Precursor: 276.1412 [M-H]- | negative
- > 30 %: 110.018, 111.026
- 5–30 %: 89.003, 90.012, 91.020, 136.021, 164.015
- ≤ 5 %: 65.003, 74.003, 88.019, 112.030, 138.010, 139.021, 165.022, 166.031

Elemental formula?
C16H20FNO2
Note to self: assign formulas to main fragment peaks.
164.015 C8H3FNO2-, 136.021 C7H3FNO-, 111.026 C6H4FO-, 110.018 C6H3FO-, 89.003 C6HO-
2D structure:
C(=O)(NC1CC1C1CCCCC1)c1ccc(O)c(F)c1
Which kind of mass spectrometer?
Bruker timsTOF Pro 2
CE:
60 eV
CCS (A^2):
176.9
